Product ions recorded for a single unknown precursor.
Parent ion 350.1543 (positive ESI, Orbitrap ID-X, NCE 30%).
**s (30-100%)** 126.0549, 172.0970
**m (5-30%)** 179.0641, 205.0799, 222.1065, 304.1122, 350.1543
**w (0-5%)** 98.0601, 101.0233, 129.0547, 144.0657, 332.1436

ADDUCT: [M+H]+
FRAGMENTS: 304.1122 C15H18N3O2S+; 172.0970 C8H14NO3+; 126.0549 C6H8NO2+
FORMULA: C17H23N3O3S
SMILES: CCOC(=O)CCC(=O)NCCn1nc(C)c(-c2ccsc2)c1C
